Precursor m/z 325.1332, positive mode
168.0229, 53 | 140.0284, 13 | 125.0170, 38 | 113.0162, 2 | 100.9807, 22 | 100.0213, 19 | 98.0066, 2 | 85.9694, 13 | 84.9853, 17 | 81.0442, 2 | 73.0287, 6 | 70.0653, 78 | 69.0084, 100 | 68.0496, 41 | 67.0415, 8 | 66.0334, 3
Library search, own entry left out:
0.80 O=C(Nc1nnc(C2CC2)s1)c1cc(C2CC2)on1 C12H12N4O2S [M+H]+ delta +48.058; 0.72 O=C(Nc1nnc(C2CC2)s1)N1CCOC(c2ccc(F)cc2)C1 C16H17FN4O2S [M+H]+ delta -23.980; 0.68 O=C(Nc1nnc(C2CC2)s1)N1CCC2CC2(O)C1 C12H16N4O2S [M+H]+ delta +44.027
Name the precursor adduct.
[M+H]+
Which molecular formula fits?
C14H20N4O3S
Write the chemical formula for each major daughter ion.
168.0229 C6H6N3OS+; 125.0170 C5H5N2S+; 84.9853 C2HN2S+; 70.0653 C4H8N+; 68.0496 C4H6N+
Degrees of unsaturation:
7
Structure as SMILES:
CCOC(=O)CCN(C(=O)Nc1nnc(C2CC2)s1)C1CC1
Which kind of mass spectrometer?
Bruker timsTOF Pro 2
Which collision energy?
60 eV
CCS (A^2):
177.4
